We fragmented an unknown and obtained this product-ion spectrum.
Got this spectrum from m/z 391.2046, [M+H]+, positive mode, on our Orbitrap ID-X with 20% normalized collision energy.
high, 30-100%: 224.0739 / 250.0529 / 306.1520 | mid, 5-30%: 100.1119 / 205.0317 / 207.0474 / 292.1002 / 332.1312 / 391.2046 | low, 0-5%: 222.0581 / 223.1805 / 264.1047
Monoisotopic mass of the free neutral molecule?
390.1977
What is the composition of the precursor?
C21H31N2O3S+
Dominant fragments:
306.1520 C17H24NO2S+; 250.0529 C12H12NO3S+; 224.0739 C11H14NO2S+
Which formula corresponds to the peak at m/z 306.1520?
C17H24NO2S+
What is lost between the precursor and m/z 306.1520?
C4H7NO
Formula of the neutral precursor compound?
C21H30N2O3S
Anyone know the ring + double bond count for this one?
8
Substructure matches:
amide; lactam; methoxy; thioether; benzene ring
Report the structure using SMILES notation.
CC(C)NC(=O)C1SCC(=O)N(C2CCCCC2)C1c1ccccc1OC
